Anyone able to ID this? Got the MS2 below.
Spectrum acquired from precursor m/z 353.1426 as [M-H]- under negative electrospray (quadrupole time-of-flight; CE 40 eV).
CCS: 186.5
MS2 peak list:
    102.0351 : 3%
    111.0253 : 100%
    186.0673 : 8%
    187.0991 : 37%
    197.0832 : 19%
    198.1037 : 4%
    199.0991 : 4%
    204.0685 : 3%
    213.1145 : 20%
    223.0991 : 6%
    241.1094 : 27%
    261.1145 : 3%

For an [M-H]- ion, the uncharged species has mass 353.1426 + 1.0073 = 354.1499 Da.
Mass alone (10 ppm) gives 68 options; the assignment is C19H19FN4O2, error +1.9 ppm, RDBE 12.
Peak-by-peak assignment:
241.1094 C13H13N4O-, loss of C6H5FO
213.1145 C12H13N4-, loss of C7H5FO2
197.0832 C11H9N4-, loss of C8H9FO2
187.0991 C10H11N4-, loss of C9H7FO2
111.0253 C6H4FO-, loss of C13H14N4O
Conclusion: N-[2-(3-ethyl-1H-1,2,4-triazol-5-yl)phenyl]-2-(2-fluorophenoxy)propanamide, C19H19FN4O2, CCc1nc(-c2ccccc2NC(=O)C(C)Oc2ccccc2F)n[nH]1.
